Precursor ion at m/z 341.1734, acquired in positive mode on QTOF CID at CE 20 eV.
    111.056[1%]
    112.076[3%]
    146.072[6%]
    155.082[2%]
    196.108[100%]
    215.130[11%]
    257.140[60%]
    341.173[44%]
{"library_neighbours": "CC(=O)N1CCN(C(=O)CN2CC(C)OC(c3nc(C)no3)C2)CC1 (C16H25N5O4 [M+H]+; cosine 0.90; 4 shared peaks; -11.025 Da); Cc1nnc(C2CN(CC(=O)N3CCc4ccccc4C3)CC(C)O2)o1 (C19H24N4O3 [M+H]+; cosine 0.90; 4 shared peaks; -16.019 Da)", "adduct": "[M+H]+", "neutral_mass": "340.1648", "formula": "C17H20N6O2", "fragments": "257.140 C14H17N4O+; 215.130 C12H15N4+; 196.108 C9H14N3O2+", "groups": "tertiary amine, benzene ring, morpholine", "smiles": "n1nc(C)oc1C1CN(Cc2nncn2-c2ccccc2)CC(C)O1", "name": "(2R,6R)-2-methyl-6-(5-methyl-1,3,4-oxadiazol-2-yl)-4-[(4-phenyl-4H-1,2,4-triazol-3-yl)methyl]morpholine"}
